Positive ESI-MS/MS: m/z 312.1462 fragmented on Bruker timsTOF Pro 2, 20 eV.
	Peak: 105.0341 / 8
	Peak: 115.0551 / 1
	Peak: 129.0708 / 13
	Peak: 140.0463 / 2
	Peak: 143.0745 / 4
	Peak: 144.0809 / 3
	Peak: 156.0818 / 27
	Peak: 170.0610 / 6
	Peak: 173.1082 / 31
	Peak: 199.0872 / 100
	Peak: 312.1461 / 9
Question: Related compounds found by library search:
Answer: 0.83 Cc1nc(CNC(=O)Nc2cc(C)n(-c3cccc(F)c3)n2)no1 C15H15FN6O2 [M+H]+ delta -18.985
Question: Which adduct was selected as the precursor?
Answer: [M+H]+
Question: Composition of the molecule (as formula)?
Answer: C16H17N5O2
Question: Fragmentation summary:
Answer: 199.0872 C12H11N2O+; 173.1082 C11H13N2+; 170.0610 C11H8NO+; 156.0818 C11H10N+; 143.0745 C10H9N+; 129.0708 C10H9+
Question: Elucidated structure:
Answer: Cc1nonc1CNC(=O)N1CC(C#N)C(c2ccccc2)C1
